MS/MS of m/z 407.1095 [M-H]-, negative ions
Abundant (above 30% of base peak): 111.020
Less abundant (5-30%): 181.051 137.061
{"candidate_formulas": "C18H20N2O9 (-0.3 ppm), C16H28ClF3O2S2 (-0.9 ppm), C18H26ClFO5S (-1.4 ppm), C22H18ClFN4O (+3.6 ppm); 105 CHNOPSFCl formulas within 5 ppm", "formula": "C18H20N2O9", "fragments": "181.051 C9H9O4-; 137.061 C8H9O2-; 111.020 C4H3N2O2-", "class": "Pyrimidine nucleosides", "smiles": "[nH]1c(=O)ccn(C2OC(CO)C(OC(=O)c3c(C)cc(O)cc3OC)C2O)c1=O", "name": "Kipukasin I", "reported_from": "Aspergillus versicolor", "instrument": "Orbitrap ID-X", "collision_energy": "30% (normalized)"}
